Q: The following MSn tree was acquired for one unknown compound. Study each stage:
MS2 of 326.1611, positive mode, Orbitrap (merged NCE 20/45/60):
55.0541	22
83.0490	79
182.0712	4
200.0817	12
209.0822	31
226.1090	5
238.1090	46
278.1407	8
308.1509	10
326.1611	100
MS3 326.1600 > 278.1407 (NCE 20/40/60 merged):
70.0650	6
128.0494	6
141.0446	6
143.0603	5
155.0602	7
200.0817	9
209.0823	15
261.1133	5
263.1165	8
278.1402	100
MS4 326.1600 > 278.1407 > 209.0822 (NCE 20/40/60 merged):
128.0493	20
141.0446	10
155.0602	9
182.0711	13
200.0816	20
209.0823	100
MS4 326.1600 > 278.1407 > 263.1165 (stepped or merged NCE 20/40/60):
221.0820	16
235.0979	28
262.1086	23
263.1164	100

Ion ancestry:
C17H20N5O2+ -(CH4O2)-> C16H16N5+ -(C4H7N)-> C12H9N4+
C17H20N5O2+ -(CH4O2)-> C16H16N5+ -(CH3)-> C15H13N5+
{"adduct": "[M+H]+", "formula": "C17H19N5O2", "smiles": "Cc1nc(NCC2(O)CCOC2)c2cnn(-c3ccccc3)c2n1"}
